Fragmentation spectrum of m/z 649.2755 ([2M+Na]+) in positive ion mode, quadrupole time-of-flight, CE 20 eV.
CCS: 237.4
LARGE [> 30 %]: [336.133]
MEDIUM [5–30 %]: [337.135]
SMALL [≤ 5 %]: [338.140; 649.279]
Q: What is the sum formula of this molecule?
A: C17H19N3O3
Q: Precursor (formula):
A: C34H38N6NaO6+
Q: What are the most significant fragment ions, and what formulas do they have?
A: 336.133 C17H19N3NaO3+
